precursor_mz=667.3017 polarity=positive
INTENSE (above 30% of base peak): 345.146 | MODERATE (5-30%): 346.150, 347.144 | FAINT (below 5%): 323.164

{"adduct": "[2M+Na]+", "neutral_mass": "322.1560", "formula": "C16H23ClN4O", "instrument": "Bruker timsTOF Pro 2", "collision_energy": "40 eV", "ccs": "267.6"}
